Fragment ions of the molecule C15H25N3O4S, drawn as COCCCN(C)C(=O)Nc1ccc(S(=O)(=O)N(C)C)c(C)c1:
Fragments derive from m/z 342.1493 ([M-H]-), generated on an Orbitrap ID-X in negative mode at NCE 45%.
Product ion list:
intense (over 30%): 132.0450 / 169.0197 / 213.0697 / 234.1368. moderate (5 to 30%): 41.9981 / 105.0580 / 106.0658 / 121.0528 / 136.0398 / 162.0794 / 163.0268 / 196.0068 / 239.0488. faint (up to 5%): 131.0372 / 135.0323 / 148.0399 / 161.0718 / 166.9952 / 202.1106 / 250.1317.
